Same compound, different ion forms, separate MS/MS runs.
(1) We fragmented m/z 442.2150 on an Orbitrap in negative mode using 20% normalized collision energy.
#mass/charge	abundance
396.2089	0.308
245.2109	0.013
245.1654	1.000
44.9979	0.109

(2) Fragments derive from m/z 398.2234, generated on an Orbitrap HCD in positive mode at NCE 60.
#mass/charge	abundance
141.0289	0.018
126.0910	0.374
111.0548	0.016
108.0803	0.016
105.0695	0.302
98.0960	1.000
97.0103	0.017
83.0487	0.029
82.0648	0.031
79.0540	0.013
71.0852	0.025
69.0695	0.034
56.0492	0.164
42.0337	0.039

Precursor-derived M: 397.2168 from 442.2150 as [M+HCOO]-, 397.2161 from 398.2234 as [M+H]+.
FORMULA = C23H28FN3O2
FRAGMENTS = from the [M+H]+ precursor, 126.0910 C7H12NO+; 105.0695 C8H9+; 98.0960 C6H12N+; 56.0492 C3H6N+; 42.0337 C2H4N+
SMILES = c1cc(C)ccc1CNC(=O)C1(C)CCN(C(=O)Nc2ccc(C)c(F)c2)CC1
NAME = N1-(3-FLUORO-4-METHYLPHENYL)-4-METHYL-N4-[(4-METHYLPHENYL)METHYL]PIPERIDINE-1,4-DICARBOXAMIDE
